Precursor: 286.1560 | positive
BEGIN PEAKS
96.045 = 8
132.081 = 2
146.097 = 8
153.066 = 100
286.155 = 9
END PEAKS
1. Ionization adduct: [M+H]+
2. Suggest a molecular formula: C16H19N3O2
3. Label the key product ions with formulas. 153.066 C7H9N2O2+; 146.097 C10H12N+
4. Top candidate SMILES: CC1CN(Cc2cn(C)c(=O)n(C)c2=O)c2ccccc21
5. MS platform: Bruker timsTOF Pro 2
6. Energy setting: 20 eV
7. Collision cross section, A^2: 166.8
